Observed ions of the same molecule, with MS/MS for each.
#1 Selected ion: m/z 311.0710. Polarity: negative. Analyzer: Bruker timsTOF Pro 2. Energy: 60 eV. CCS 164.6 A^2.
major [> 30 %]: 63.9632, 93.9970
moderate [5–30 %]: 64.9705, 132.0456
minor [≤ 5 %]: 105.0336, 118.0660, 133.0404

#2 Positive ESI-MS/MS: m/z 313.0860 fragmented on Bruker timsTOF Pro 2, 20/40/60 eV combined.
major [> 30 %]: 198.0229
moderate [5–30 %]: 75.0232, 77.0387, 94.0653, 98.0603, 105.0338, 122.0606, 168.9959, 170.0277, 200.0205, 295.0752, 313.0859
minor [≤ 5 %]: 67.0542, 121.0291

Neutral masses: 312.0783 from 311.0710 as [M-H]-; 312.0787 from 313.0860 as [M+H]+.
Candidate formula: C13H16N2O5S
Peak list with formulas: from the [M-H]- precursor, 132.0456 C8H6NO-, 93.9970 CH4NO2S-, 64.9705 HO2S-, 63.9632 O2S-
Putative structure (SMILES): C1CC(C(=O)O)CN1C(=O)c1cccc(S(=O)(=O)NC)c1
